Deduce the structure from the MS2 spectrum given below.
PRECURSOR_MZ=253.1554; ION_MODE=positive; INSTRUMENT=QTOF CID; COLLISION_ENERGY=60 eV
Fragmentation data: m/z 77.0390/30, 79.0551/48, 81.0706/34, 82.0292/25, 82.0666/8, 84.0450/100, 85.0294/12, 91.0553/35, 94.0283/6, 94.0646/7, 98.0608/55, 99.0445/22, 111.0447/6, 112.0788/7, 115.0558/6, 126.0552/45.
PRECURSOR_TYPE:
[M+H]+
Anyone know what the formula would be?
C13H20N2O3
Molecular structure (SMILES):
O=C1CC(C(=O)N2CCOCC2C2CCC2)CN1
